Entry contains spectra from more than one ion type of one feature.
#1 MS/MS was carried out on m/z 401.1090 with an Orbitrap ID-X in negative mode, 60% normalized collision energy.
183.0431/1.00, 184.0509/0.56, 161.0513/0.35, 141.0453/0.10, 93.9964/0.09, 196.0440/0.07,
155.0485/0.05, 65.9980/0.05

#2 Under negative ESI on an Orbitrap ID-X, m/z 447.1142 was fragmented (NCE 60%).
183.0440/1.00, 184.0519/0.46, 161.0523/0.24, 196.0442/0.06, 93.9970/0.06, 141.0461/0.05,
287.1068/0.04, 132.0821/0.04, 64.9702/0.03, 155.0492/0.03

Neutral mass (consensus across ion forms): 402.1163 from 401.1090 as [M-H]-, 402.1160 from 447.1142 as [M+HCOO]-
Which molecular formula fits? C19H19FN4O3S. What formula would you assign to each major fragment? from the [M+HCOO]- precursor, 196.0442 C9H10NO2S-; 184.0519 C10H6N3O-; 161.0523 C9H6FN2-; 141.0461 C9H5N2-; 93.9970 CH4NO2S-. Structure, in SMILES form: CNS(=O)(=O)c1cccc(C(C)NC(=O)c2cn[nH]c2-c2ccccc2F)c1.
